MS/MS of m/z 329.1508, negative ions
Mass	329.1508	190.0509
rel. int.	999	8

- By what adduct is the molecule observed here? [M-H]-
- Determine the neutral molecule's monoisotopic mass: 330.1580
- Determine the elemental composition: C18H22N2O4
- Unsaturation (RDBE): 9
- Which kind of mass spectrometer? Orbitrap ID-X
- Collision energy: NCE 20%
